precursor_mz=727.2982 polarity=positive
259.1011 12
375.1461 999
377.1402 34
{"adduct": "[2M+Na]+", "formula": "C18H25ClN2O3", "precursor_ion": "C36H50Cl2N4NaO6+", "instrument": "Bruker timsTOF Pro 2", "collision_energy": "20/40/60 eV combined", "ccs": "269.0"}
